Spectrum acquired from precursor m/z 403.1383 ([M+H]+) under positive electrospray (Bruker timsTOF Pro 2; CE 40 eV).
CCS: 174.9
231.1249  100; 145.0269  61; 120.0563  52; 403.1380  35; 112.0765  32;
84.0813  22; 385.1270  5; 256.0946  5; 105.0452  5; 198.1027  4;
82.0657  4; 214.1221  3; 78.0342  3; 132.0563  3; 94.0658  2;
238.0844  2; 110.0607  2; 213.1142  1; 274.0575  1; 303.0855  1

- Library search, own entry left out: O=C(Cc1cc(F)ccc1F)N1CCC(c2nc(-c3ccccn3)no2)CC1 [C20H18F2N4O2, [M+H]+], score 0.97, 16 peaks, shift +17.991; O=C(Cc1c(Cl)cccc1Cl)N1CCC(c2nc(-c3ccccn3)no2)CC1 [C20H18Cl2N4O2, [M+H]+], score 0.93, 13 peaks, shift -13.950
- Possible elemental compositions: C20H17F3N4O2 (+1.6 ppm), C15H18ClF3N8 (+3.8 ppm), C17H23F5O3S (+5.5 ppm), C16H13F3N10 (+8.3 ppm); 168 CHNOPSFCl formulas within 10 ppm
- Suggest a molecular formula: C20H17F3N4O2
- Fragment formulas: 385.1270 C20H16F3N4O+, 256.0946 C13H13F3NO+, 198.1027 C12H12N3+, 145.0269 C7H4F3+, 112.0765 C6H10NO+, 105.0452 C6H5N2+, 84.0813 C5H10N+, 82.0657 C5H8N+
- Resolved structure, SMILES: O=C(Cc1cc(F)c(F)cc1F)N1CCC(c2nc(-c3ccccn3)no2)CC1
